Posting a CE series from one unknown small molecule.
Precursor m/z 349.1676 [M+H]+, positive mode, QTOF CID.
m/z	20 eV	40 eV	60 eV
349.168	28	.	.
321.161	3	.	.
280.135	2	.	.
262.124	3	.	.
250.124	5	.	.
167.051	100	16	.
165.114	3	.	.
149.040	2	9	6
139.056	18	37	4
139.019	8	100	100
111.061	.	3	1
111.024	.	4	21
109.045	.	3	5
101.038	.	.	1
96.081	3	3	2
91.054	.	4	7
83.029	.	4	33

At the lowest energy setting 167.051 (C9H8FO2+) is the base peak; at the highest, 139.019 (C7H4FO2+) is.
{"formula": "C17H21FN4O3", "smiles": "CCOc1c(F)cccc1C(=O)N1CCCC(O)(Cn2ccnn2)C1"}
